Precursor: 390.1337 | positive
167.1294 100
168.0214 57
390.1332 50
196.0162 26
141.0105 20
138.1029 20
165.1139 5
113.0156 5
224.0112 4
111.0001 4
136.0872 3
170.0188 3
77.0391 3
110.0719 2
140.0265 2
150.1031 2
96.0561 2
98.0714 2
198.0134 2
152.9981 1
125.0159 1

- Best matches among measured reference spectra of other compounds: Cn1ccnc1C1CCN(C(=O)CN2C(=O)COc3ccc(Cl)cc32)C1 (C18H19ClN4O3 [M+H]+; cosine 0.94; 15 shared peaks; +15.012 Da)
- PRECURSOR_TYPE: [M+H]+
- Formula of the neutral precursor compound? C18H20ClN5O3
- Can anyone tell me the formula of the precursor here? C18H21ClN5O3+
- Informative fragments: 77.0391 = phenyl
- Structural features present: amide, lactam, benzene ring, piperidine, aryl chloride
- SMILES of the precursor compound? Cc1nc(C2CCCN(C(=O)CN3C(=O)COc4ccc(Cl)cc43)C2)n[nH]1
- MS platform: Bruker timsTOF Pro 2
- Energy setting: 20/40/60 eV combined
- Collision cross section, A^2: 187.8
